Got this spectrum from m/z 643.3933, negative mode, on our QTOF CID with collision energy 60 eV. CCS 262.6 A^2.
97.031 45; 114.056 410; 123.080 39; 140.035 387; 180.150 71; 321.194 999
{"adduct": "[2M-H]-", "neutral_mass": "322.2005", "formula": "C16H26N4O3", "rdbe": "6", "smiles": "CC(C)Cn1ncc(NC(=O)NC2CC(C(=O)O)C2)c1C(C)C"}
